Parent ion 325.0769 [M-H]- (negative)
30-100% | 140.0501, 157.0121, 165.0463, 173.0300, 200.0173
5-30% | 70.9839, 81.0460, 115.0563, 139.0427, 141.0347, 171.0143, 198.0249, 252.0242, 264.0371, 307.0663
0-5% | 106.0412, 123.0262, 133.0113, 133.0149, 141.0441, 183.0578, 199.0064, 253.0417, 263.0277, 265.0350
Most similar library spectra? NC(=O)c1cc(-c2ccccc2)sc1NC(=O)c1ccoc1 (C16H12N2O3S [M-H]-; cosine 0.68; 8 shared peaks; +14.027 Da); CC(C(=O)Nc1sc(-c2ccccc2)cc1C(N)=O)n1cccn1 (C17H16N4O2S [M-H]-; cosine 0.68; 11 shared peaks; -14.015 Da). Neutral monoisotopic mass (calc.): 326.0837. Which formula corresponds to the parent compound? C16H14N4O2S. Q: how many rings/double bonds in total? 12. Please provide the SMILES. Cn1nccc1C(=O)Nc1sc(-c2ccccc2)cc1C(N)=O. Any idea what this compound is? N-(3-carbamoyl-5-phenylthiophen-2-yl)-1-methyl-1H-pyrazole-5-carboxamide. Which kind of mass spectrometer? Bruker timsTOF Pro 2. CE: 60 eV. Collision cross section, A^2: 176.6.
